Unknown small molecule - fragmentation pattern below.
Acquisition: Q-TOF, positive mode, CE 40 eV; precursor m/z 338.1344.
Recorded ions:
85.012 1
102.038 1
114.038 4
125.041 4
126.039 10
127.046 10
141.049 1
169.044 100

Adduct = [M+H]+
Neutral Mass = 337.1260
Precursor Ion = C16H21FN3O2S+
Fragments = 125.041 C7H6FO+
Formula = C16H20FN3O2S
Rdbe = 8
Groups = urea, benzene ring, thiazole, aryl fluoride
Smiles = CCOc1ccc(CNC(=O)NCc2sc(C)nc2C)cc1F
Name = 3-[(2,4-dimethyl-1,3-thiazol-5-yl)methyl]-1-[(4-ethoxy-3-fluorophenyl)methyl]urea
